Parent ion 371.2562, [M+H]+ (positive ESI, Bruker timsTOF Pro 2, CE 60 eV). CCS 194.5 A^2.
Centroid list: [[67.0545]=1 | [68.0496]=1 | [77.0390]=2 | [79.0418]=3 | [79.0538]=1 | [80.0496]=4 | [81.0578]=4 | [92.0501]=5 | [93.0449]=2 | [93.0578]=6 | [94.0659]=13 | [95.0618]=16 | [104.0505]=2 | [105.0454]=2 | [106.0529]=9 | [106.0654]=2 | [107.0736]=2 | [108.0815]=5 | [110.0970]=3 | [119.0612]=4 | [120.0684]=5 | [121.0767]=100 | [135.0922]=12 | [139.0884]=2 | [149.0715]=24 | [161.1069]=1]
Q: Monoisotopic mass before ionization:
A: 370.2481
Q: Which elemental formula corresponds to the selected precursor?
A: C20H31N6O+
Q: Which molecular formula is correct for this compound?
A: C20H30N6O
Q: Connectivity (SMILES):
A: c1(C2C(CN(C)C(=O)c3ccc(N(C)C)cn3)CCCN2C)cnn(C)c1
